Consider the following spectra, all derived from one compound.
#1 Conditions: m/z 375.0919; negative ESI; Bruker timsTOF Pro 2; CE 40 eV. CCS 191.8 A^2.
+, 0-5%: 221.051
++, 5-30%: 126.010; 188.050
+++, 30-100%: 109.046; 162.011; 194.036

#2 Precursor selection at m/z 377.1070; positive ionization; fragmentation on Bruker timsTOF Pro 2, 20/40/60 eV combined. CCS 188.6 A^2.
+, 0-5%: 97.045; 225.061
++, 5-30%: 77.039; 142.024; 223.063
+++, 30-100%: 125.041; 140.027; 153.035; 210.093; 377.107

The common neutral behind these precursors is 376.0992 from 375.0919 as [M-H]-, 376.0997 from 377.1070 as [M+H]+.
FORMULA	C19H18ClFN2O3
FRAGMENTS	from the [M+H]+ precursor, 223.063 C11H12ClN2O+; 210.093 C11H13FNO2+; 153.035 C8H6FO2+; 125.041 C7H6FO+; 77.039 C6H5+
SMILES	CN(Cc1ccc(C(=O)O)cc1F)C1CCN(c2ccccc2Cl)C1=O
NAME	4-({[1-(2-chlorophenyl)-2-oxopyrrolidin-3-yl](methyl)amino}methyl)-3-fluorobenzoic acid
